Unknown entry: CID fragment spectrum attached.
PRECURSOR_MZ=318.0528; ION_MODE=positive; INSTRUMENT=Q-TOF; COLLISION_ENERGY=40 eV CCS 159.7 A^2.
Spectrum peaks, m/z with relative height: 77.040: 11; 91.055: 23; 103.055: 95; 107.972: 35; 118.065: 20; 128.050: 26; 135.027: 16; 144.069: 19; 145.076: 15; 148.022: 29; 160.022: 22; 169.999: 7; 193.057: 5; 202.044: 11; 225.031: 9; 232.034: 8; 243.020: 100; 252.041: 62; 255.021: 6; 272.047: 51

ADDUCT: [M+H]+
NEUTRAL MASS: 317.0446
PRECURSOR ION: C12H11F3N3O2S+
FRAGMENTS: 272.047 C11H9F3N3S+; 255.021 C11H6F3N2S+; 232.034 C11H7FN3S+; 169.999 C3H3F3N3S+; 128.050 C9H6N+; 118.065 C8H8N+
NEUTRAL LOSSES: CH2O2 (formic acid (or H2O + CO)) to 272.047
FORMULA: C12H10F3N3O2S
RDBE: 8
GROUPS: carboxylic acid, benzene ring, trifluoromethyl
NAME: (2S)-3-phenyl-2-{[3-(trifluoromethyl)-1,2,4-thiadiazol-5-yl]amino}propanoic acid
SMILES: O=C(O)C(Cc1ccccc1)Nc1nc(C(F)(F)F)ns1
